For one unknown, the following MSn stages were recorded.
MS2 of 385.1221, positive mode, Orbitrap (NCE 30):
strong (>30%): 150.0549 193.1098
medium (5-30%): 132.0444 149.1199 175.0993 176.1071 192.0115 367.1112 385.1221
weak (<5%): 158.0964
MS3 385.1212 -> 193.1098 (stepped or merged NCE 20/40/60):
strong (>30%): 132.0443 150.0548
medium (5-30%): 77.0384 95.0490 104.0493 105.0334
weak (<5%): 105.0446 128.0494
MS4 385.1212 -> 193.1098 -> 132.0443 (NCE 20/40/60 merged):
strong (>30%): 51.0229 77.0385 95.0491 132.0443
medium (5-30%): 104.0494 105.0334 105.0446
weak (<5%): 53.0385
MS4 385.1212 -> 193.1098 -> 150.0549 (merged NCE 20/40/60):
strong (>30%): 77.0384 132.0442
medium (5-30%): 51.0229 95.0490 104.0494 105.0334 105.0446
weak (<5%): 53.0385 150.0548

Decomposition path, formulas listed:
C20H21N2O4S+ -(C9H6NO2S)-> C11H15NO2+ -(C3H9O)-> C8H6NO+
C20H21N2O4S+ -(C9H6NO2S)-> C11H15NO2+ -(C3H7)-> C8H8NO2+
{"adduct": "[M+H]+", "formula": "C20H20N2O4S", "smiles": "c1(C(=O)O)ccccc1N(CCCC)S(=O)(=O)c1cccc2cccnc12"}
